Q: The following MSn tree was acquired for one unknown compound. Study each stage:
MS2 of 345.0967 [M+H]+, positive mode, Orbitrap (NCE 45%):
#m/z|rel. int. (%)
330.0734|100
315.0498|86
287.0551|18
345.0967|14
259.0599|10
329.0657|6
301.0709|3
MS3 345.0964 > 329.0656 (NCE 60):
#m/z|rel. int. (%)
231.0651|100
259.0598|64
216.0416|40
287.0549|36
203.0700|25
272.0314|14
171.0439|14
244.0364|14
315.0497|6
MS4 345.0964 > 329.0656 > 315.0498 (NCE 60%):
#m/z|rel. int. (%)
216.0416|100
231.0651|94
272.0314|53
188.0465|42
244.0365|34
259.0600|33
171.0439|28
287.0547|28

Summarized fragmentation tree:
C18H17O7+ -(CH4)-> C17H13O7+ -(CH2)-> C16H11O7+
Question: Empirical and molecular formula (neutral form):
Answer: C18H16O7
Question: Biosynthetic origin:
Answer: Shikimates and Phenylpropanoids; Flavonoids
Question: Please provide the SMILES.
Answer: COc1cc(O)c2c(=O)c(OC)c(-c3ccc(OC)c(O)c3)oc2c1
Question: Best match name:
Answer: Ayanin
